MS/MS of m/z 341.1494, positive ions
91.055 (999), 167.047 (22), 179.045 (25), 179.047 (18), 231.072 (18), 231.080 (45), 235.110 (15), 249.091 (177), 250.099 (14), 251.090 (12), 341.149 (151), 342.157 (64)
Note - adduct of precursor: [M+H]+
From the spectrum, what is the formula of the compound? C19H20N2O4
To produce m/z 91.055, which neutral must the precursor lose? C12H14N2O4
Marker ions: 91.055 = benzyl/tropylium
How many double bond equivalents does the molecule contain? 11
Functional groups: carboxylic acid; amide; benzene ring; pyridine
Molecular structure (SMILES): C1CCOC1CN(Cc1ccccc1)C(=O)c1cccc(C(=O)O)n1
MS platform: Bruker timsTOF Pro 2
Energy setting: 20 eV
CCS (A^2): 178.8
